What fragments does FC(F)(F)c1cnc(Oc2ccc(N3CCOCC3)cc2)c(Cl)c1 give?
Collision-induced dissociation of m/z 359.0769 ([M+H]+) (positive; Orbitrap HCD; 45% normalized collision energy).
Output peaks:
TALL (30-100%) | 119.073	132.081	163.099	315.051
MEDIUM (5-30%) | 105.057	117.057	118.065	134.060
